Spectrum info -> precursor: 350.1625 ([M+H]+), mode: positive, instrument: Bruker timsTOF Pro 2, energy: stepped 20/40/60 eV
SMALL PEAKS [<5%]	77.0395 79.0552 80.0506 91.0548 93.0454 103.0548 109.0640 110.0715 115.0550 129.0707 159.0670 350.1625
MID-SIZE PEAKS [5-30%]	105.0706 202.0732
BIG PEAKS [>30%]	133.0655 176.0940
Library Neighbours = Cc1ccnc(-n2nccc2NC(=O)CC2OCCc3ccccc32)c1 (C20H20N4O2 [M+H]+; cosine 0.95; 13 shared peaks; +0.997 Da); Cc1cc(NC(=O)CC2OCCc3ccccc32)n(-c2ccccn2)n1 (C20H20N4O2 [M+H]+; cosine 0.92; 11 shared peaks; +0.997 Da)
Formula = C19H19N5O2
Diagnostic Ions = 91.0548 = benzyl/tropylium; 77.0395 = phenyl
Smiles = Cc1ccc(-n2nccc2NC(=O)CC2OCCc3ccccc32)nn1
